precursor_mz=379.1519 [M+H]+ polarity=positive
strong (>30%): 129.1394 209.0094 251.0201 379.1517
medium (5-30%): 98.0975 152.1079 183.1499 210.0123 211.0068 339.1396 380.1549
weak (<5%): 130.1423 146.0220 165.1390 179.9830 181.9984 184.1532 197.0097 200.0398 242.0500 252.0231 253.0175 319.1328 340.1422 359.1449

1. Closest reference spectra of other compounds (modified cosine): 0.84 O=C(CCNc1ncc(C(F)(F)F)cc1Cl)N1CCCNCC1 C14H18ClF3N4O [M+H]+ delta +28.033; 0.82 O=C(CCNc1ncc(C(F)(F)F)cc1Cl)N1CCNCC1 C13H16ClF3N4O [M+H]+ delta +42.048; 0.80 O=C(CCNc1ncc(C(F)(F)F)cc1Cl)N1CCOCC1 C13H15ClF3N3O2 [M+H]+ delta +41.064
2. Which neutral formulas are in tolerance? C12H23F4N4O3P (+0.6 ppm), C15H27Cl2F3N2O (-1.7 ppm), C24H23FOS (-2.0 ppm), C16H22ClF3N4O (+3.2 ppm), C14H26F3O6P (+7.2 ppm); 122 CHNOPSFCl formulas within 10 ppm
3. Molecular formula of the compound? C16H22ClF3N4O
4. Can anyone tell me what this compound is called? 3-{[3-chloro-5-(trifluoromethyl)pyridin-2-yl]amino}-1-{3-[(methylamino)methyl]piperidin-1-yl}propan-1-one
5. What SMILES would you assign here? CNCC1CCCN(C(=O)CCNc2ncc(C(F)(F)F)cc2Cl)C1
6. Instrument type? Bruker timsTOF Pro 2
7. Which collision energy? 20/40/60 eV combined
8. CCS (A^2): 178.6
